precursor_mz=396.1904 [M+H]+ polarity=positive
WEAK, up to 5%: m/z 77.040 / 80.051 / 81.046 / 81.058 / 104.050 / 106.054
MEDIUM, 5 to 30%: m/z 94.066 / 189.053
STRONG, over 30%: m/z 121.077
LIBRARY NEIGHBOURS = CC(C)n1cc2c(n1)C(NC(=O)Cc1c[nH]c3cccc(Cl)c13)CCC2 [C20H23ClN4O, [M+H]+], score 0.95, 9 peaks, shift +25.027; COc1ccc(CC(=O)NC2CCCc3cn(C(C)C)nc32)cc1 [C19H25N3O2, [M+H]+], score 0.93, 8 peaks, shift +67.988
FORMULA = C20H24F3N3O2
FRAGMENTS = 189.053 C9H8F3O+
SMILES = CC(C)n1ncc2c1C(NC(=O)Cc1cccc(OCC(F)(F)F)c1)CCC2
NAME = N-[1-(propan-2-yl)-4,5,6,7-tetrahydro-1H-indazol-7-yl]-2-[3-(2,2,2-trifluoroethoxy)phenyl]acetamide
INSTRUMENT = Bruker timsTOF Pro 2
COLLISION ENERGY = 60 eV
CCS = 186.1
